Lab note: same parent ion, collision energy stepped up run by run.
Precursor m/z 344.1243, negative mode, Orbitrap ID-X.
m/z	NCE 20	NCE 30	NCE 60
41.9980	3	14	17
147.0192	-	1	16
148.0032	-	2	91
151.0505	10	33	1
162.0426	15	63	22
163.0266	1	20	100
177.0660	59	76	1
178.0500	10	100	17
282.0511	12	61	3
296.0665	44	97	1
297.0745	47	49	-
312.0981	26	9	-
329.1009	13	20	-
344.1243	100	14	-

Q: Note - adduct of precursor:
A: [M-H]-
Q: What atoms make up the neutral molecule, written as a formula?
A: C17H19N3O5
Q: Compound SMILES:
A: c1c(C(=O)NN=Cc2cc(OC)c(OC)cc2OC)ccc(=O)n1C
